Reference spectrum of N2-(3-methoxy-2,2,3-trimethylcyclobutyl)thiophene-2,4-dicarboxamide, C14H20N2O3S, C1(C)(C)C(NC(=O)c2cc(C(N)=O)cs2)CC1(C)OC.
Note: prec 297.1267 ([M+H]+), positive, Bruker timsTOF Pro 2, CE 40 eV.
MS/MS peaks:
abundant [> 30 %]: m/z 95.0867 [C7H11+]	153.9966 [C6H4NO2S+]
less abundant [5–30 %]: m/z 67.0556 [C5H7+]	93.0709 [C7H9+]
low abundance [≤ 5 %]: m/z 77.0393	85.0667 [C5H9O+]	110.9940	127.1123 [C8H15O+]
CCS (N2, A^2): 175.8
